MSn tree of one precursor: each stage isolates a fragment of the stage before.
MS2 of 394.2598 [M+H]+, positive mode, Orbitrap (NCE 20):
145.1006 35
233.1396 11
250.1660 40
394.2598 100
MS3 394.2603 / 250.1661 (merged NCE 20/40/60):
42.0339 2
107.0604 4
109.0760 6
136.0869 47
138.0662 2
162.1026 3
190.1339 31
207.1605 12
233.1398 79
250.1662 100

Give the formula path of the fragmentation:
C23H32N5O+, minus C11H12 gives C12H20N5O+
Candidate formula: C23H31N5O. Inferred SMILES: Cc1ccc2c(c1)C(NC(=O)NC1CCN(c3cc(C)nc(C)n3)CC1)CCC2.
